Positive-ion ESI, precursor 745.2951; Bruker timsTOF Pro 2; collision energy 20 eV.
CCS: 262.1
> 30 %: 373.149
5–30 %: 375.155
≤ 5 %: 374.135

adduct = [2M+H]+
neutral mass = 372.1434
formula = C18H20N4O5
